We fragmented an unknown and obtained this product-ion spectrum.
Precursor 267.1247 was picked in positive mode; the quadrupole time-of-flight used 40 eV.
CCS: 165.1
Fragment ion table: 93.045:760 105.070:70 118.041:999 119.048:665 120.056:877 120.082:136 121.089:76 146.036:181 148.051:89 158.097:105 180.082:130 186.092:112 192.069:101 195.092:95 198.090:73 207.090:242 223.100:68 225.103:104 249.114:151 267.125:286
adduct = [M+H]+
precursor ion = C15H15N4O+
formula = C15H14N4O
smiles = Cc1ccc(NC(=O)c2ccc3nncn3c2)c(C)c1
